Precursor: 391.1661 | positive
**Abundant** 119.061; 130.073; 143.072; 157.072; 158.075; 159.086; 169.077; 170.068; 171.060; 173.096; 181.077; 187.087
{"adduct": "[M+H]+", "candidate_formulas": "C12H25ClF2N6O4 (-1.4 ppm), C23H22N2O4 (+2.2 ppm), C20H24ClFN4O (-8.8 ppm); 120 CHNOPSFCl formulas within 10 ppm", "formula": "C23H22N2O4", "precursor_ion": "C23H23N2O4+", "fragments": "181.077 C12H9N2+, 169.077 C11H9N2+, 158.075 C11H10O+", "smiles": "Cc1ccc(OCc2ccc(C(=O)N3CCC(=O)Nc4ccccc43)o2)c(C)c1", "name": "5-{5-[(2,4-dimethylphenoxy)methyl]furan-2-carbonyl}-2,3,4,5-tetrahydro-1H-1,5-benzodiazepin-2-one", "instrument": "Bruker timsTOF Pro 2", "collision_energy": "60 eV", "ccs": "189.9"}
